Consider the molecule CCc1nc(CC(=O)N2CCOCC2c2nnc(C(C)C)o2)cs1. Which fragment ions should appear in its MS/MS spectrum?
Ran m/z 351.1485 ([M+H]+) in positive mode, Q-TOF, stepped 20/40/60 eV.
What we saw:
# 30-100%
86.0601 [C4H8NO+] 113.0712 [C5H9N2O+] 126.0376 [C6H8NS+] 154.0328 [C7H8NOS+] 351.1488 [C16H23N4O3S+]
# 5-30%
70.9950 198.1242 [C9H16N3O2+] 264.0806
